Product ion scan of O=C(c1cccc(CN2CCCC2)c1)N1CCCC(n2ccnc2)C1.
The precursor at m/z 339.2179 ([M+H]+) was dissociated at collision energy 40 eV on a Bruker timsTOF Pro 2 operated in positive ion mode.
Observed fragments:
119.049 100 C8H7O+
188.107 14 C12H14NO+
91.054 5 C7H7+
202.123 5 C13H16NO+
271.182 3 C17H23N2O+
Ion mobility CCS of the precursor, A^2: 174.9
